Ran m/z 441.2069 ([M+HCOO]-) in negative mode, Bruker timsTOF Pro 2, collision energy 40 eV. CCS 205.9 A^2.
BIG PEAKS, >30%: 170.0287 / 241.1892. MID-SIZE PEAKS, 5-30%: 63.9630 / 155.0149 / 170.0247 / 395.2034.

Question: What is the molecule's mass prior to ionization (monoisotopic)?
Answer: 396.2083
Question: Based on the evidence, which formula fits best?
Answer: C20H32N2O4S
Question: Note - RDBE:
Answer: 6
Question: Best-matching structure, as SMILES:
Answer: CC(C)C(COCC)NC(=O)C1CCN(S(=O)(=O)Cc2ccccc2)CC1
